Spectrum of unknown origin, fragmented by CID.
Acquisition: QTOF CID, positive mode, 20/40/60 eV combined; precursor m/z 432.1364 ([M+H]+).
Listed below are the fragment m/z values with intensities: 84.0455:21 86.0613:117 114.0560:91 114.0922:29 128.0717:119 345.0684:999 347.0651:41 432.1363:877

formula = C18H26ClN3O5S
smiles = CN(CCN1CCOCC1)C(=O)C1CN(S(=O)(=O)c2ccccc2Cl)CCO1
